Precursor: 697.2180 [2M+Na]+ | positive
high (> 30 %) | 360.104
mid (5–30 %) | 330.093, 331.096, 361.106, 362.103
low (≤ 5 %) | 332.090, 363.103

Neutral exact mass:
337.1136
What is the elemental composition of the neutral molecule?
C20H19NO2S
Can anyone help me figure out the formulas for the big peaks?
360.104 C20H19NNaO2S+, 330.093 C19H17NNaOS+
Translate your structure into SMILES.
O=C(CC1OCCc2ccsc21)NCc1ccc2ccccc2c1
MS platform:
Bruker timsTOF Pro 2
Collision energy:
40 eV
CCS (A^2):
246.6
